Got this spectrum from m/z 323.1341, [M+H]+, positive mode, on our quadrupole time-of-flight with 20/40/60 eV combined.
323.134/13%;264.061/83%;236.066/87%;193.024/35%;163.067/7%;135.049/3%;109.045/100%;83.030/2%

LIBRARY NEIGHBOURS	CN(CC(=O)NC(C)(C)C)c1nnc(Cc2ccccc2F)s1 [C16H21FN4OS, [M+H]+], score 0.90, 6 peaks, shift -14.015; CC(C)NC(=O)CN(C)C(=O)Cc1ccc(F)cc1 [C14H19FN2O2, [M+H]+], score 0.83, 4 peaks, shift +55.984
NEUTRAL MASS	322.1264
CANDIDATE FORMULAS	C14H26O4S2 (-1.3 ppm), C15H19FN4OS (+1.4 ppm), C8H16F2N10S (+6.2 ppm); 49 CHNOPSFCl formulas within 10 ppm
FORMULA	C15H19FN4OS
SMILES	CC(C)NC(=O)CN(C)c1nnc(Cc2ccc(F)cc2)s1
